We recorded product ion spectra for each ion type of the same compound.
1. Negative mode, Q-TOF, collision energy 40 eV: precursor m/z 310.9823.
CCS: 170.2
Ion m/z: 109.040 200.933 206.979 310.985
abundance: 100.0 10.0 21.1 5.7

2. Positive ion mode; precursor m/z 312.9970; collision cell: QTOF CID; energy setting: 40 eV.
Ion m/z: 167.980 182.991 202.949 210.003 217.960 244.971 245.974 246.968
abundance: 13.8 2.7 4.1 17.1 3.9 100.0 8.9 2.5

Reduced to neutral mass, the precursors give 311.9896 from 310.9823 as [M-H]-, 311.9897 from 312.9970 as [M+H]+.
Formula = C13H10Cl2N2OS
Fragments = from the [M+H]+ precursor, 244.971 C9H7Cl2N2S+
Smiles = O=C(Nc1nc(-c2cc(Cl)ccc2Cl)cs1)C1CC1
